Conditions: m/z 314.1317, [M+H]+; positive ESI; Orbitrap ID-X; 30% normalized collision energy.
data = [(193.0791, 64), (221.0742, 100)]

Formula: C17H19N3OS
Rdbe: 10
Groups: amide, thioether, benzene ring, pyrimidine
Smiles: Cc1nc(SCC(=O)Nc2ccccc2)nc2c1CCCC2
